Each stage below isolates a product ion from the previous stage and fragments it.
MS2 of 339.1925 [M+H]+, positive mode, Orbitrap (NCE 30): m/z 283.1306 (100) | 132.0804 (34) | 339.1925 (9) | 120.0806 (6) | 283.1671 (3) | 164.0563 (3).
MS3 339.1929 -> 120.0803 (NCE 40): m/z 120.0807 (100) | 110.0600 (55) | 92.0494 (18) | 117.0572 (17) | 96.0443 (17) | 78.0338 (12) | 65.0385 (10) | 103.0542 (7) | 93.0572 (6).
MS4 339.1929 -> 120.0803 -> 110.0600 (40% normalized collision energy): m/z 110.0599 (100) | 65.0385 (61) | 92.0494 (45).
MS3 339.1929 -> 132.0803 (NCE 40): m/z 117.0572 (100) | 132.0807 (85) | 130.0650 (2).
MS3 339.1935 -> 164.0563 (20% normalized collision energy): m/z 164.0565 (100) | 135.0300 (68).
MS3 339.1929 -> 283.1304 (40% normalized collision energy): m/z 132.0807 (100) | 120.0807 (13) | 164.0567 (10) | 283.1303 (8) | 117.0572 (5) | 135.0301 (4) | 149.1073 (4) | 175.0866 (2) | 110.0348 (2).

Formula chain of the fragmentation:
C18H23N6O+ -(C10H13N5O)-> C8H10N+
C18H23N6O+ -(C9H13N5O)-> C9H10N+
C18H23N6O+ -(C12H17N)-> C6H6N5O+
C18H23N6O+ -(C4H8)-> C14H15N6O+
Suggest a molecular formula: C18H22N6O
Structure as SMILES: O=c1[nH]c(N2CCC(c3ccccn3)C2)nc2c1cnn2C(C)(C)C
